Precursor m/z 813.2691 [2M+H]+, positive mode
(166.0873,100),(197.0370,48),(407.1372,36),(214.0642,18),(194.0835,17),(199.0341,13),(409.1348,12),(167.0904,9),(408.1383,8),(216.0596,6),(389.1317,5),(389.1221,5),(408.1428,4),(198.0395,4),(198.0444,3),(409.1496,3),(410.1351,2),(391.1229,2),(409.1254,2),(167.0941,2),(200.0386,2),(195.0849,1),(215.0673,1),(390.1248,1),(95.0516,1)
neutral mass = 406.1295
formula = C20H23ClN2O5
smiles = O=C(CN1C(=O)C2CCCCC2C1=O)NCCc1cc(Cl)c2c(c1)OCCO2
name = N-[2-(8-chloro-2,3-dihydro-1,4-benzodioxin-6-yl)ethyl]-2-(1,3-dioxo-octahydro-1H-isoindol-2-yl)acetamide
instrument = Bruker timsTOF Pro 2
collision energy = 60 eV
ccs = 264.5
